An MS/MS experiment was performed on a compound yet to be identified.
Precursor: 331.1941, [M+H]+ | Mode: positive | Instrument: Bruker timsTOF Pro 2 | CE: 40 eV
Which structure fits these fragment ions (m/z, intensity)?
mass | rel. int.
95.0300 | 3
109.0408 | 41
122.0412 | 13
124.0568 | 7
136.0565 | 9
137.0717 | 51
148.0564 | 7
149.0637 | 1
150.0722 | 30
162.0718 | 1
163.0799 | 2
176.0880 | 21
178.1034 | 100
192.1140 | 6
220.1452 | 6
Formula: C18H23FN4O
Smiles: c1(N2CCCC(NC(=O)c3cc(C)nn3CC)C2)cccc(F)c1
